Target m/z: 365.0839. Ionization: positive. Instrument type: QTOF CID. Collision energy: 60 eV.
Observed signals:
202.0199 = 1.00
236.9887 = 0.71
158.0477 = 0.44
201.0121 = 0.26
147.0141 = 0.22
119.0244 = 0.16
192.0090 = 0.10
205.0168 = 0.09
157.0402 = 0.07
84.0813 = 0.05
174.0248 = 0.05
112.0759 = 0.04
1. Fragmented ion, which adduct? [M+H]+
2. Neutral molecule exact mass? 364.0761
3. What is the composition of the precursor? C16H18ClN4O2S+
4. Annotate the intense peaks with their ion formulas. 236.9887 C10H6ClN2OS+, 201.0121 C10H5N2OS+, 157.0402 C9H5N2O+, 119.0244 C6H3N2O+, 84.0813 C5H10N+
5. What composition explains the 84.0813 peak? C5H10N+
6. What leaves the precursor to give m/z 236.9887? C6H12N2O
7. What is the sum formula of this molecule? C16H17ClN4O2S
8. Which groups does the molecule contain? amide; urea; pyridine; thiophene; aryl chloride
9. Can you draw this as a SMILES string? CN(C(=O)Nc1ccc(-c2ccc(Cl)s2)nc1)C1CC(C(N)=O)C1
